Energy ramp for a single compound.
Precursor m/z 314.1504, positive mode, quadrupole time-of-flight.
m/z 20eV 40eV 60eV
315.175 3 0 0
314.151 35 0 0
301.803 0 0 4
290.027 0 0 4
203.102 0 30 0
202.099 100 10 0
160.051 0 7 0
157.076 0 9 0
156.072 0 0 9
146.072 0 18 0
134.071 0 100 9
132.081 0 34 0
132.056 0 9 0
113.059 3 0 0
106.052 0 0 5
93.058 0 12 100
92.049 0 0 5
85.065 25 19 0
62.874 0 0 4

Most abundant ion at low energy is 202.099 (C11H12N3O+); at high energy it is 93.058 (C6H7N+).
Adduct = [M+H]+
Fragments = 202.099 C11H12N3O+, 146.072 C8H8N3+, 134.071 C7H8N3+, 132.081 C9H10N+, 93.058 C6H7N+, 85.065 C5H9O+
Formula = C17H19N3O3
Smiles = O=C(Nc1cccc(-c2noc(C3CCOCC3)n2)c1)C1CC1
